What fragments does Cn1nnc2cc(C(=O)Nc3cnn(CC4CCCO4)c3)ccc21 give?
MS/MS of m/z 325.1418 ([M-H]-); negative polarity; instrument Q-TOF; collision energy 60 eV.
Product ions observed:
strong (>30%): 89.027 [C6H3N-] 108.021 [C4H2N3O-]
medium (5-30%): 88.019 [C6H2N-] 117.022
weak (<5%): 104.050 [C7H6N-] 182.036
